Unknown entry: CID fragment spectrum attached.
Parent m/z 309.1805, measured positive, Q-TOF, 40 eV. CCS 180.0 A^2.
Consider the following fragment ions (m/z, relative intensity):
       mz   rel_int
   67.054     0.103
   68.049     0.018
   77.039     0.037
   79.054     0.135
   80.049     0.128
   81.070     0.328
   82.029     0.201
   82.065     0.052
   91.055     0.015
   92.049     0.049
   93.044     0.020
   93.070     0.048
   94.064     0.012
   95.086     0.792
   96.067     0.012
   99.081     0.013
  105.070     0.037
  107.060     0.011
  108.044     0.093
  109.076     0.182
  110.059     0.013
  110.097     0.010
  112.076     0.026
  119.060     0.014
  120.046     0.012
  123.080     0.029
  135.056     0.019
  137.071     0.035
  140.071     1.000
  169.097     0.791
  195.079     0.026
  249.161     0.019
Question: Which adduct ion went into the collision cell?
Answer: [M+H]+
Question: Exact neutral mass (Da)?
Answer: 308.1736
Question: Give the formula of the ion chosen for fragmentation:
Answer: C16H25N2O4+
Question: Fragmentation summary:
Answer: 169.097 C8H13N2O2+, 140.071 C7H10NO2+, 95.086 C7H11+, 82.029 C4H4NO+, 81.070 C6H9+
Question: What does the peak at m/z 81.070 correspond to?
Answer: C6H9+
Question: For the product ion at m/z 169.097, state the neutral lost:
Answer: C8H12O2
Question: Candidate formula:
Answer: C16H24N2O4
Question: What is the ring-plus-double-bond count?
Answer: 6
Question: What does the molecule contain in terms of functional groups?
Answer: amide, alcohol, methoxy
Question: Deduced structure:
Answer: COCc1cc(C2CN(C(=O)CC3CCCCC3O)C2)no1
